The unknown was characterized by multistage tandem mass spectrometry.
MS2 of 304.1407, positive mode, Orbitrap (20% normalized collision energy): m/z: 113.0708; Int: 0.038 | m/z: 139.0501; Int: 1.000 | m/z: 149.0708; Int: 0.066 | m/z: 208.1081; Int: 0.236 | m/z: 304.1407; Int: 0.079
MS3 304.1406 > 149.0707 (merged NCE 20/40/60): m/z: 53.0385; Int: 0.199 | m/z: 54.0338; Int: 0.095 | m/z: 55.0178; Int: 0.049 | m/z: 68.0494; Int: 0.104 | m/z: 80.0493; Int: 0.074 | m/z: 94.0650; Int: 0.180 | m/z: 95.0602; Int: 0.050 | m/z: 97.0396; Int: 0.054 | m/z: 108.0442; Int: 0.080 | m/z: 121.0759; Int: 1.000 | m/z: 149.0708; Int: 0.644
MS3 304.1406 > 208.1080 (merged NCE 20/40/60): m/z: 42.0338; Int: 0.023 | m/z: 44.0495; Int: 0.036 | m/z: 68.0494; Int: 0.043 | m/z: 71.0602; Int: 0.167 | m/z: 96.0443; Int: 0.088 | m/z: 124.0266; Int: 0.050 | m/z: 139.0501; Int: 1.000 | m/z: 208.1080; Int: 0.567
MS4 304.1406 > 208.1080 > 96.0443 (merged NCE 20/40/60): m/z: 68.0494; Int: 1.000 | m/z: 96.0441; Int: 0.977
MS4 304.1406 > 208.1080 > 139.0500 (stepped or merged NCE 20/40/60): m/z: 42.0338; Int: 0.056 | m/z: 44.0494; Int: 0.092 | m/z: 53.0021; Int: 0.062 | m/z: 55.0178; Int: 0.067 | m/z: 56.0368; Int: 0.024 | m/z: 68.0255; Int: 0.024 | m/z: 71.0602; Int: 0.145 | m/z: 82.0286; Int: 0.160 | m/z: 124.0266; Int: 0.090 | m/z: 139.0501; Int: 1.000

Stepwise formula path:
C14H18N5O3+ -(C6H9N3O2)-> C8H9N2O+
C14H18N5O3+ -(C4H4N2O)-> C10H14N3O2+ -(C5H8N2O)-> C5H6NO+
C14H18N5O3+ -(C4H4N2O)-> C10H14N3O2+ -(C4H7N)-> C6H7N2O2+
Adduct: [M+H]+
Formula: C14H17N5O3
Smiles: COc1nn(C)cc1C(=O)N1CCC(Oc2cccnn2)C1
